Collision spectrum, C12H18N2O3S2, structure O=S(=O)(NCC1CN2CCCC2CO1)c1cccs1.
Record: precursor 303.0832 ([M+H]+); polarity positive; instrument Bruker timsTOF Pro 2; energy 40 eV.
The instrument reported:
146.9577:999[C4H3O2S2+] 140.1080:441[C8H14NO+] 114.0923:239[C6H12NO+] 303.0846:236[C12H19N2O3S2+] 128.1077:201[C7H14NO+] 96.0820:133[C6H10N+] 84.0821:118[C5H10N+] 98.0974:112[C6H12N+] 98.9908:95 112.1132:87[C7H14N+] 110.0976:66[C7H12N+] 108.0817:55[C7H10N+]
CCS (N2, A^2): 168.4
